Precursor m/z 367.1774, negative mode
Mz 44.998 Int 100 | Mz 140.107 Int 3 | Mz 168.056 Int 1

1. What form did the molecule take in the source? [M+HCOO]-
2. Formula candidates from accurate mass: C19H22N4O (-0.5 ppm), C18H26O5 (+3.6 ppm), C12H19FN10 (+4.3 ppm); 13 CHNOPSFCl formulas within 5 ppm
3. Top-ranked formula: C19H22N4O
4. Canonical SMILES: CC(C)(C)NC(=O)C1CCN(c2cc(C#N)c3ccccc3n2)C1
5. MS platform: Orbitrap ID-X
6. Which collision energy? 60% (normalized)
